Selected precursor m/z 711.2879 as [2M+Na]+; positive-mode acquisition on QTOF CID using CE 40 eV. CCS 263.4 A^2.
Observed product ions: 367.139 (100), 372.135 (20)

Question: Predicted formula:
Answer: C17H20N4O4
